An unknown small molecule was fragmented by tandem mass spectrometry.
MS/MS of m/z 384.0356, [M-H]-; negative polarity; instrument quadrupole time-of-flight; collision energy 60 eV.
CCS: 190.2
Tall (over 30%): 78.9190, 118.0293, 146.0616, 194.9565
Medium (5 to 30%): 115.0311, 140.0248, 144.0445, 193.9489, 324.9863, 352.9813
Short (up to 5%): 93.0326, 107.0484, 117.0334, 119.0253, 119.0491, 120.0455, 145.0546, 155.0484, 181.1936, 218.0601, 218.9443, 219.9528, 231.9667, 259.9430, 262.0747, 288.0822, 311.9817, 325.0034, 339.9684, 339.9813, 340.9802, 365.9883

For [M-H]- the neutral molecule weighs 384.0356 + 1.0073 = 385.0429.
Elemental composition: C18H16BrN3O2, +0.7 ppm, RDBE 12.
The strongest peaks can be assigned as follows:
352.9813 C16H8BrN3O2-, loss of C2H7
194.9565 C7H4BrN2-, loss of C11H11NO2
193.9489 C7H3BrN2-, loss of C11H12NO2
146.0616 C9H8NO-, loss of C9H7BrN2O
140.0248 C8H2N3-, loss of C10H13BrO2
115.0311 C7H3N2-, loss of C11H12BrNO2
78.9190 Br-, loss of C18H15N3O2; bromide
Top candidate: 5-bromo-N-[1-(4-methoxyphenyl)cyclopropyl]-1H-pyrrolo[2,3-b]pyridine-3-carboxamide, C18H16BrN3O2, SMILES COc1ccc(C2(NC(=O)c3c[nH]c4ncc(Br)cc34)CC2)cc1
